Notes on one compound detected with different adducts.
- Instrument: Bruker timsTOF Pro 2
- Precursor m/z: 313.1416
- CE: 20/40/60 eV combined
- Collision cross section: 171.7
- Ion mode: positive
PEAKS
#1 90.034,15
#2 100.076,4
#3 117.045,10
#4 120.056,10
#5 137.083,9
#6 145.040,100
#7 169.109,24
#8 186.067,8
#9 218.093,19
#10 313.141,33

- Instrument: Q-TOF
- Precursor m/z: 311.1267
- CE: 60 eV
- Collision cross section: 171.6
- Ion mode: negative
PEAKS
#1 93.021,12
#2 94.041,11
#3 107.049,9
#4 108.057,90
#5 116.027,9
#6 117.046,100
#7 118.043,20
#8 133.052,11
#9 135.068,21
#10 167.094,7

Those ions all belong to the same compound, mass 312.1343 from 313.1416 as [M+H]+; 312.1340 from 311.1267 as [M-H]-.
Which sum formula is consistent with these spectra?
C15H16N6O2
What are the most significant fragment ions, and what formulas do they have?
from the [M-H]- precursor, 135.068 C6H7N4-; 118.043 C6H4N3-; 117.046 C7H5N2-; 108.057 C5H6N3-; 93.021 C3HN4-
SMILES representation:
n1[nH]c2ccccc2c1C(=O)N1CC(OC)CC1c1ncn[nH]1
